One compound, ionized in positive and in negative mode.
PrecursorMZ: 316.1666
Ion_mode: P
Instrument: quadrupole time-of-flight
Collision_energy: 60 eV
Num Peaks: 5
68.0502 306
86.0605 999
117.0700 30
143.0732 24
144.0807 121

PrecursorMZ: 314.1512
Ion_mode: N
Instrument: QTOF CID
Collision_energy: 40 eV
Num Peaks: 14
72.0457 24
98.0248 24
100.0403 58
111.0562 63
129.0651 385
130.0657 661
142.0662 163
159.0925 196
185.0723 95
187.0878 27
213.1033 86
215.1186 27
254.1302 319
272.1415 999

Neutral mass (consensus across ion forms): 315.1593 from 316.1666 as [M+H]+, 315.1585 from 314.1512 as [M-H]-
Which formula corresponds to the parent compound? C17H21N3O3
Which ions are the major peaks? from the [M+H]+ precursor, 144.0807 C10H10N+; 86.0605 C4H8NO+; 68.0502 C4H6N+
Give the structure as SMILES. CC(=O)N1CC(O)CC1C(=O)NCCc1cccc2[nH]ccc12
